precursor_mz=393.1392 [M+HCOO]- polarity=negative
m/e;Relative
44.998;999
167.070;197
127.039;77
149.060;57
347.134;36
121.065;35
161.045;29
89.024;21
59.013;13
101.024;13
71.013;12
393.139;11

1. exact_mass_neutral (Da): 348.1420
2. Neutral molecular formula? C15H24O9
3. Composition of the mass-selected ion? C16H25O11-
4. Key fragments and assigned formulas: 347.134 C15H23O9-, 167.070 C9H11O3-, 149.060 C9H9O2-, 127.039 C6H7O3-, 44.998 CHO2-
5. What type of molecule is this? Lipids and lipid-like molecules > Prenol lipids
6. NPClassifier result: Terpenoids / Monoterpenoids / Iridoids monoterpenoids
7. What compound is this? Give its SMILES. CC1(O)CC(O)C2C=COC(OC3OC(CO)C(O)C(O)C3O)C21
8. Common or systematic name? Ajugol
9. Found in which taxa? Rehmannia glutinosa, Verbascum thapsus and others
10. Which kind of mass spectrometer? Orbitrap ID-X
11. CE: NCE 30%
